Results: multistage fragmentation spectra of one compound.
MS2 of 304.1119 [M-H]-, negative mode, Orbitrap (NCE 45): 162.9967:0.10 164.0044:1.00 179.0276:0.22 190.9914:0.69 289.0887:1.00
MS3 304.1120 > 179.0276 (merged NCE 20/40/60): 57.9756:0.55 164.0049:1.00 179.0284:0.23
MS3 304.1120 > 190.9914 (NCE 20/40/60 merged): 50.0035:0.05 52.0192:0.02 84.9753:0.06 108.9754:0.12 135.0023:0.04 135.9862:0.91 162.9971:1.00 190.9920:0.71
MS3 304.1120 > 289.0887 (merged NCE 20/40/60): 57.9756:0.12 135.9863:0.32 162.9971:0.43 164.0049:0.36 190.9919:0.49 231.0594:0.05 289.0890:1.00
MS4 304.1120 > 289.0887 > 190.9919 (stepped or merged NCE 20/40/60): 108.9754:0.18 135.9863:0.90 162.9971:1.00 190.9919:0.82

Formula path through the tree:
C15H18N3O2S- -(C7H11NO)-> C8H7N2OS-
C15H18N3O2S- -(C7H15N)-> C8H3N2O2S-
C15H18N3O2S- -(CH3)-> C14H15N3O2S- -(C6H12N)-> C8H3N2O2S-
Molecular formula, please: C15H19N3O2S. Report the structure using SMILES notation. COc1ccc2nc(NC(=O)CC3CCNCC3)sc2c1.
